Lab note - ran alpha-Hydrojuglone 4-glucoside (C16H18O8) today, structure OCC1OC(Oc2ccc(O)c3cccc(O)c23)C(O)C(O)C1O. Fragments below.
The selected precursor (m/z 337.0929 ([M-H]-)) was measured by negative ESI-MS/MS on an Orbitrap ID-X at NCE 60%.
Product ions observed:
w (<5%):
130.0423 [C9H6O-] 147.0452 [C9H7O2-] 157.0294 [C10H5O2-]
m (5-30%):
131.0501 [C9H7O-]
s (>30%):
174.0321 [C10H6O3-] 175.0399 [C10H7O3-]
